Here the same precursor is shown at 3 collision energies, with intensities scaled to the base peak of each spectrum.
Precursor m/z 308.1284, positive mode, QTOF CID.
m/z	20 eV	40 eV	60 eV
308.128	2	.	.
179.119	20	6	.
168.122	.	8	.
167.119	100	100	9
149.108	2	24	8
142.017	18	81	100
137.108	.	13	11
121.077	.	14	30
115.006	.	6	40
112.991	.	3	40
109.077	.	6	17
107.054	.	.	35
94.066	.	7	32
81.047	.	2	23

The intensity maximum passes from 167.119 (C9H15N2O+) at low energy to 142.017 (C5H5ClN3+) at high energy.
Adduct: [M+H]+
Fragments: 179.119 C10H15N2O+, 167.119 C9H15N2O+, 149.108 C9H13N2+, 142.017 C5H5ClN3+, 137.108 C8H13N2+, 121.077 C7H9N2+, 115.006 C4H4ClN2+, 112.991 C4H2ClN2+
Formula: C14H18ClN5O
Smiles: CCn1cc(C2OCCC2CNc2ncc(Cl)cn2)cn1
